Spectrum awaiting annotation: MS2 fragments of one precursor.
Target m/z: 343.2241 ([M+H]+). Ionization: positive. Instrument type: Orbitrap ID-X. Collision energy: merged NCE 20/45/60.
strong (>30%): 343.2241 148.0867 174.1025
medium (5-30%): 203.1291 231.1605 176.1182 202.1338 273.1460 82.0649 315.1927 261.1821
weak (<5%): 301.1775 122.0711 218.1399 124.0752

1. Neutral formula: C18H26N6O
2. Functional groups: tertiary amine, aniline nitrogen, piperazine, pyrimidine
3. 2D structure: CC(C)c1noc(CN2CCN(c3cc(C4CCC4)ncn3)CC2)n1
